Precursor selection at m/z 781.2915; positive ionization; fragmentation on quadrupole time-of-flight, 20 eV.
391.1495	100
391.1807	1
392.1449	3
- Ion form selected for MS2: [2M+H]+
- Determine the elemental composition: C18H17F3N6O
